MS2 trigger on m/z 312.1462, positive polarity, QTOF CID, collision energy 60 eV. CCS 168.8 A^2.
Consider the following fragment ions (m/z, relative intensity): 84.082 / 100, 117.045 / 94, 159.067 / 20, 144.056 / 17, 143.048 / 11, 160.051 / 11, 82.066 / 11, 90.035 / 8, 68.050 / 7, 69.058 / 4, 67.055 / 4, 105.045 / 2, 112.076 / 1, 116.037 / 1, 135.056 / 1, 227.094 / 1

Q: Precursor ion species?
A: [M+H]+
Q: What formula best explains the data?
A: C16H17N5O2
Q: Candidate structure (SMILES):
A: CC(=O)N1CCC(C)(c2nc(-c3nccc4[nH]ccc34)no2)C1
